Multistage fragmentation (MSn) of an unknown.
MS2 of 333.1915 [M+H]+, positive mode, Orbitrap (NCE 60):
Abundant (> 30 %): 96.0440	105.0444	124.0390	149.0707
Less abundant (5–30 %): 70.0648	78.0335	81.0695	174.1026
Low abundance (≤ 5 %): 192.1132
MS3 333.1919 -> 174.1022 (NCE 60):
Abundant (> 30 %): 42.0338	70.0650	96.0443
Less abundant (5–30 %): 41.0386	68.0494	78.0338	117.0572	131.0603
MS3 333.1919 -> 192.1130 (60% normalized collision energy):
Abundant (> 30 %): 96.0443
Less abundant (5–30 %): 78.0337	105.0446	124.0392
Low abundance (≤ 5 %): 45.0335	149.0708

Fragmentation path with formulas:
C17H25N4O3+ -(C7H13NO3)-> C10H12N3+
C17H25N4O3+ -(C7H11NO2)-> C10H14N3O+
Elemental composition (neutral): C17H24N4O3. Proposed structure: O=C(NC1CCC(O)CC1)N1CCN(C(=O)c2ccccn2)CC1.
